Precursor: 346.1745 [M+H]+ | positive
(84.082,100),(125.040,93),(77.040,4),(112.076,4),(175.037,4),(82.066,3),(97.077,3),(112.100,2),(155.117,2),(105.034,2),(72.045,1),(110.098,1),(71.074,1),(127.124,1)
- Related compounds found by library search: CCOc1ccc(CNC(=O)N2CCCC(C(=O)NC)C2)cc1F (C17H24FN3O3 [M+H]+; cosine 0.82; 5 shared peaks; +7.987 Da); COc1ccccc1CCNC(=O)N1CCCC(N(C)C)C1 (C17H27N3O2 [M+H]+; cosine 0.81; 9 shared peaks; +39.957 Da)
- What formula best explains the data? C16H22F3N3O2
- What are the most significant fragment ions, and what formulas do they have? 175.037 C8H6F3O+, 112.076 C6H10NO+, 84.082 C5H10N+, 82.066 C5H8N+
- Going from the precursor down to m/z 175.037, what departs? C8H17N3O
- Proposed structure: c1(F)cc(CNC(=O)N2CCCC(N(C)C)C2)ccc1OC(F)F
- Which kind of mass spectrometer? Bruker timsTOF Pro 2
- Which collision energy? 60 eV
- CCS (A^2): 170.3
